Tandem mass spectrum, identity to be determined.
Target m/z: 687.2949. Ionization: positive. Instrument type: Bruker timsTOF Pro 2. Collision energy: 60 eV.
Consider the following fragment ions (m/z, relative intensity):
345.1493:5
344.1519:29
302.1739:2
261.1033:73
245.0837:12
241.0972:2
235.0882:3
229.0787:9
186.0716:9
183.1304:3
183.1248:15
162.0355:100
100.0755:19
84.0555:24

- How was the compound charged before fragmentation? [2M+H]+
- Uncharged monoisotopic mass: 343.1445
- Which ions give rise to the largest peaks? 344.1519 C17H19FN5O2+, 261.1033 C14H14FN2O2+, 235.0882 C12H12FN2O2+, 162.0355 C9H5FNO+, 100.0755 C5H10NO+, 84.0555 C3H6N3+
- Based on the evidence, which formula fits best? C17H18FN5O2
- Calc. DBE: 11
- Functional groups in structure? amide; methoxy; benzene ring; indole; pyrrolidine; aryl fluoride
- Translate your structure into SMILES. COC1CC(c2nncn2C)N(C(=O)c2cc3c(F)cccc3[nH]2)C1
